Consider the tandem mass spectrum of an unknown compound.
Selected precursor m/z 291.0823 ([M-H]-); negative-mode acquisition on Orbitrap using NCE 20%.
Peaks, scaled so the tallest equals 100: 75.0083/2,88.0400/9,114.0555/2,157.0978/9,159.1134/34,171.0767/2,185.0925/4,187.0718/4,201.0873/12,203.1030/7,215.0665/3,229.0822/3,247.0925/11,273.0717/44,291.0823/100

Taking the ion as [M-H]-, the neutral mass is 291.0823 + 1.0073 = 292.0896 Da.
Formula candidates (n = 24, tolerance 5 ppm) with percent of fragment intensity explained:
C11H17FN2O4S +0.9 ppm, 58%
C8H18F2N2O5S -3.0 ppm, 85%
C10H16N2O8 -3.7 ppm, 100%
C10H16N2O8 is favoured by the fragmentation data (-3.7 ppm; RDBE 4).
Interpretation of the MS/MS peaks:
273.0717 C10H13N2O7-, loss of water (H2O)
247.0925 C9H15N2O6-, loss of carbon dioxide (CO2)
203.1030 C8H15N2O4-, loss of C2O4
201.0873 C8H13N2O4-, loss of C2H2O4
159.1134 C7H15N2O2-, loss of C3O6
157.0978 C7H13N2O2-, loss of C3H2O6
88.0400 C3H6NO2-, loss of C7H9NO6
Identification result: EDTA (C10H16N2O8) with SMILES C(CN(CC(=O)O)CC(=O)O)N(CC(=O)O)CC(=O)O.
Biosynthesis-based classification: Amino acids and Peptides > Small peptides
Organism(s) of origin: Perilla frutescens, Microcystis aeruginosa
